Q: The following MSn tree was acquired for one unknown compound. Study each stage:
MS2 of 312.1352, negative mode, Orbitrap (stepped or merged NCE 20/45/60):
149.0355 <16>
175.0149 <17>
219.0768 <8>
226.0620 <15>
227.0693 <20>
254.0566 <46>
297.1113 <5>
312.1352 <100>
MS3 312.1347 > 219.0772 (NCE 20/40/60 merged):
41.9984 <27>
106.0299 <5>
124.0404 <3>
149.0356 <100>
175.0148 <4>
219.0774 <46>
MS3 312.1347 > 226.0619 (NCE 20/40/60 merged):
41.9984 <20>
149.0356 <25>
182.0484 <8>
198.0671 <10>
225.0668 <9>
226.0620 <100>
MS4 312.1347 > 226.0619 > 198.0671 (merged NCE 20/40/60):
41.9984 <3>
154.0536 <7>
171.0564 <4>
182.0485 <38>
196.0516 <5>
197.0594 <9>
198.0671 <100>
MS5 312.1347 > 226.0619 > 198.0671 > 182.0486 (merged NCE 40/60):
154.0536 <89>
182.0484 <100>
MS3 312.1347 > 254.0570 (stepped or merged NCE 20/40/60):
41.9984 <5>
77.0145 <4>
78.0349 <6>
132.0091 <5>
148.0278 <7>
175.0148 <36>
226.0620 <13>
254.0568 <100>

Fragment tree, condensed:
C17H18N3O3- -(C6H7N)-> C11H11N2O3-
C17H18N3O3- -(C5H10O)-> C12H8N3O2- -(CO)-> C11H8N3O- -(H2N)-> C11H6N2O-
C17H18N3O3- -(C4H10)-> C13H8N3O3-
1. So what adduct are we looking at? [M-H]-
2. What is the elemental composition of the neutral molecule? C17H19N3O3
3. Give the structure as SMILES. COc1cc(NC(=O)c2cccnc2)ccc1NC(=O)C(C)C
